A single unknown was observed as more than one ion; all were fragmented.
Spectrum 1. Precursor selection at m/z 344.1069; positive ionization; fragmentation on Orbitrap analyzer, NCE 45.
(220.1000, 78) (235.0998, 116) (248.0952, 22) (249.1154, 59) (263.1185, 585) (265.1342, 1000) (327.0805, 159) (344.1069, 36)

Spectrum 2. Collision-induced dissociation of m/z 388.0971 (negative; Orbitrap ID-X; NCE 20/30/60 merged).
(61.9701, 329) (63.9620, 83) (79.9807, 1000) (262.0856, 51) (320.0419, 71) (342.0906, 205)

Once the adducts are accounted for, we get 343.0996 from 344.1069 as [M+H]+; 343.0989 from 388.0971 as [M+HCOO]-.
formula: C17H17N3O3S
fragments: from the [M+H]+ precursor, 327.0805 C17H15N2O3S+; 265.1342 C17H17N2O+; 263.1185 C17H15N2O+; 249.1154 C17H15NO+; 235.0998 C16H13NO+
smiles: COc1ccc2c(-c3ccc(CNS(N)(=O)=O)cc3)ccnc2c1
name: Enpp-1-IN-1
